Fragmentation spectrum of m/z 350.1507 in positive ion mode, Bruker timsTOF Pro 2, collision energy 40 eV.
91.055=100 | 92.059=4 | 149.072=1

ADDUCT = [M+H]+
CANDIDATE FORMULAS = C20H19N3O3 (+2.2 ppm), C8H19F4N9S (+4.0 ppm), C18H18F3N3O (+9.2 ppm); 64 CHNOPSFCl formulas within 10 ppm
FORMULA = C20H19N3O3
FRAGMENTS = 91.055 C7H7+
RDBE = 13
GROUPS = lactam, methoxy, benzene ring
SMILES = COc1cccc(-c2noc(C3CC(=O)N(Cc4ccccc4)C3)n2)c1
